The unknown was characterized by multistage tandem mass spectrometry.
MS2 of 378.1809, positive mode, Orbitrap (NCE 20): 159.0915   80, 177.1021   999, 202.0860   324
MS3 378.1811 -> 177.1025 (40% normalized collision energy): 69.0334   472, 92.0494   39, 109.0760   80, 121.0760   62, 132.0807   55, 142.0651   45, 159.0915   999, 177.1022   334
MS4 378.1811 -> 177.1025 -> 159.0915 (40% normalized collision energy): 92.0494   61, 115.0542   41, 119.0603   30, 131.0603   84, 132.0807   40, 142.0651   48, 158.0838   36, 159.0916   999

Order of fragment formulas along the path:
C22H24N3O3+ -(C12H11NO2)-> C10H13N2O+ -(H2O)-> C10H11N2+
1. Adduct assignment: [M+H]+
2. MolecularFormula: C22H23N3O3
3. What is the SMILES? O=C1Cc2cc(CCCC(=O)Nc3ccccc3N3CCCC3=O)ccc2N1
